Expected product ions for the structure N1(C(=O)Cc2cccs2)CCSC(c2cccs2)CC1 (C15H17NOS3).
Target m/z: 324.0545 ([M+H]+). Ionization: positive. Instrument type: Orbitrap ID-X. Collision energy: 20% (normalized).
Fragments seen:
90.0370 12 C3H8NS+
97.0106 2 C5H5S+
123.0261 100 C7H7S+
154.0319 8 C7H8NOS+
180.0477 8 C9H10NOS+
214.0354 40 C9H12NOS2+
324.0544 5 C15H18NOS3+
